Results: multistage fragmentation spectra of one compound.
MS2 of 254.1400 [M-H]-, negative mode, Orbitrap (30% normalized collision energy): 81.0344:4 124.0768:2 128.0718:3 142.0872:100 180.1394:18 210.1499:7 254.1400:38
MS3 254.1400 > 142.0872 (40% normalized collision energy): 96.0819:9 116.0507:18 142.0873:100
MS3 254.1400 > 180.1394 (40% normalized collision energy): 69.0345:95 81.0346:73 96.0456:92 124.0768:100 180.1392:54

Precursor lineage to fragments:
C13H20NO4- -(C6H8O2)-> C7H12NO2-
C13H20NO4- -(C2H2O3)-> C11H18NO-
FORMULA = C13H21NO4
SMILES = C1(CC(=O)N2CCC(CC(=O)O)CC2)CCCO1
NAME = 2-{1-[2-(oxolan-2-yl)acetyl]piperidin-4-yl}acetic acid
